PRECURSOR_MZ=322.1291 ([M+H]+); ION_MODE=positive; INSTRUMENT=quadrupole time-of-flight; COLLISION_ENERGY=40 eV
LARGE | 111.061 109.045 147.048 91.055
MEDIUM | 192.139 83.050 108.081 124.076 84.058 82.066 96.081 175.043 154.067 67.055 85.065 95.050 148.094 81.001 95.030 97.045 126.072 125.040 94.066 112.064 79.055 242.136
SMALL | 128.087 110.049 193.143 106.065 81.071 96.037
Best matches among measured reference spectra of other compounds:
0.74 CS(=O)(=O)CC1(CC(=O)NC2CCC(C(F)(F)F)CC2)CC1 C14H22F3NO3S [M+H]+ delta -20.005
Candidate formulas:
C11H22F3NO4S (-1.1 ppm), C13H20FNO7 (-1.7 ppm), C14H21F2NO3S (+2.5 ppm), C11H17F2N5O4 (-9.5 ppm); 44 CHNOPSFCl formulas within 10 ppm
State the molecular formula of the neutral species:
C14H21F2NO3S
What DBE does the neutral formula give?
4
Give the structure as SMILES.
N1(C(=O)CC2(CS(C)(=O)=O)CC2)CCC2(C)C(C1)C2(F)F
